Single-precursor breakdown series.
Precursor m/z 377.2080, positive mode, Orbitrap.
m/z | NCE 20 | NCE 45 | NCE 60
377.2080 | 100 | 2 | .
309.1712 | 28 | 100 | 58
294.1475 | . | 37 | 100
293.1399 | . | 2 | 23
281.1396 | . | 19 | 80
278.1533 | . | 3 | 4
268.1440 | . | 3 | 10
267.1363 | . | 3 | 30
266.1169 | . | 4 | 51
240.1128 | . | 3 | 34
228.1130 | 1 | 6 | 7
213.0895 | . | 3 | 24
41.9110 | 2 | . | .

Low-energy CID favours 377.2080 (C21H25N6O+), whereas high-energy CID favours 294.1475 (C17H18N4O+).
Adduct	[M+H]+
Fragments	309.1712 C18H21N4O+, 294.1475 C17H18N4O+, 293.1399 C17H17N4O+, 281.1396 C16H17N4O+, 267.1363 C14H15N6+, 266.1169 C15H14N4O+, 240.1128 C14H14N3O+
Formula	C21H24N6O
Smiles	COc1ccccc1-c1c(C)nn2c(NCCCn3ccnc3)cc(C)nc12
